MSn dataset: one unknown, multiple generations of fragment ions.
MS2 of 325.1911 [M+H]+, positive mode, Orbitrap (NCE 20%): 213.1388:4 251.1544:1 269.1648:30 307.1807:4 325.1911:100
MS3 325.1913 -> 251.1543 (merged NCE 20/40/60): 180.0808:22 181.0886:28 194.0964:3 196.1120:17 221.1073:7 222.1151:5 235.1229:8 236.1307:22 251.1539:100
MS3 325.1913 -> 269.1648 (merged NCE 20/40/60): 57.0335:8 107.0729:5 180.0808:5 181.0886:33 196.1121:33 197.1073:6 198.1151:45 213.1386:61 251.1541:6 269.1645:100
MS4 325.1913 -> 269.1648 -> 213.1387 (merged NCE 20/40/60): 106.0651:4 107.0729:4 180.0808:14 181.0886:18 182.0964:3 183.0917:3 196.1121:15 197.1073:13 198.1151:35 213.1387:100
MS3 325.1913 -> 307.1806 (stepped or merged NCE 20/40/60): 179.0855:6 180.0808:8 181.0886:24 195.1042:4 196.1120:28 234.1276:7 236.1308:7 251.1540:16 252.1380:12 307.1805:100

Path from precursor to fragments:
C20H25N2O2+ -(C3H6O2)-> C17H19N2+
C20H25N2O2+ -(C3H4O)-> C17H21N2O+ -(C3H4O)-> C14H17N2+
C20H25N2O2+ -(H2O)-> C20H23N2O+
{"formula": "C20H24N2O2", "smiles": "CCC(=O)Nc1ccc(-c2ccc(NC(=O)CC)c(C)c2)cc1C"}
